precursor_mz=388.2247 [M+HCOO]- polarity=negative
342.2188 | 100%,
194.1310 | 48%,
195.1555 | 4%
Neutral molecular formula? C20H29N3O2. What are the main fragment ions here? 342.2188 C20H28N3O2-, 194.1310 C10H16N3O-. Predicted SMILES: CCc1nn(C)c(CC)c1CC(=O)NC(CO)Cc1ccccc1C. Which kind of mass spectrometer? Bruker timsTOF Pro 2. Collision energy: stepped 20/40/60 eV. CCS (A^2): 198.0.
